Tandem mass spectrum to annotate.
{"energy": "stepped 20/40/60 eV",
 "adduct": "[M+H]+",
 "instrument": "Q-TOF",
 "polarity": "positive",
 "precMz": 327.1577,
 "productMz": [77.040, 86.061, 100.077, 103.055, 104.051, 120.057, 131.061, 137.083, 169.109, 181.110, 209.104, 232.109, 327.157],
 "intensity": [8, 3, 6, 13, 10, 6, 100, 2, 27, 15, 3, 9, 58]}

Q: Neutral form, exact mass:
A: 326.1491
Q: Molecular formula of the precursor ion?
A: C16H19N6O2+
Q: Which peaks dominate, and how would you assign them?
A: 232.109 C12H14N3O2+, 181.110 C8H13N4O+, 169.109 C7H13N4O+, 131.061 C8H7N2+, 104.051 C7H6N+
Q: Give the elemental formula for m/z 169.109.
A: C7H13N4O+
Q: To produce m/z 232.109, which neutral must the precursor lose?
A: C4H5N3
Q: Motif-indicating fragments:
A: 77.040 = phenyl
Q: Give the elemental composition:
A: C16H18N6O2
Q: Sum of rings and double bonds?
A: 11
Q: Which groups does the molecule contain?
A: amide; methoxy; benzene ring; pyrrolidine; pyrazole
Q: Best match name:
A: 2-(1H-indazol-1-yl)-1-[(2S,4R)-4-methoxy-2-(1H-1,2,4-triazol-5-yl)pyrrolidin-1-yl]ethan-1-one
Q: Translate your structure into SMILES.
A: COC1CC(c2ncn[nH]2)N(C(=O)Cn2ncc3ccccc32)C1
